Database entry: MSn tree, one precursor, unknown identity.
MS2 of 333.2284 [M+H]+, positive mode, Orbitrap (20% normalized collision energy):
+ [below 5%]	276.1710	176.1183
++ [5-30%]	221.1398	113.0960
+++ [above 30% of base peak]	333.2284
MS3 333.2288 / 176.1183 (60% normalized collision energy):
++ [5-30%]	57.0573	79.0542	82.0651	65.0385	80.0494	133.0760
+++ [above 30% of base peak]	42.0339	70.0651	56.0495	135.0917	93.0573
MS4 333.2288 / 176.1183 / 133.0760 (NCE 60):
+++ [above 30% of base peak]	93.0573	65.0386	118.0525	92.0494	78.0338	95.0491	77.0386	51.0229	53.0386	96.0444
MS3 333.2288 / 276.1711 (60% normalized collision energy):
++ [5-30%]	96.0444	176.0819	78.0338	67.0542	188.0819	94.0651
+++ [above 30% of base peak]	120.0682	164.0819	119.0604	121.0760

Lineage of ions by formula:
C18H29N4O2+, minus C8H15NO2 gives C10H14N3+, minus C2H5N gives C8H9N2+
C18H29N4O2+, minus C3H7N gives C15H22N3O2+
Question: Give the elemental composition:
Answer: C18H28N4O2
Question: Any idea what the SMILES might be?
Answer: C1CN(C)CCN1c1cccc(C(=O)NCC2(C)CCCCO2)n1
